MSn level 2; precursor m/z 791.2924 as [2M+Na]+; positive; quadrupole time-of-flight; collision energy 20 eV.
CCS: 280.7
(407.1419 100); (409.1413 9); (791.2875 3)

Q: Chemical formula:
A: C18H25FN2O4S
Q: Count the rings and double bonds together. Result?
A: 7
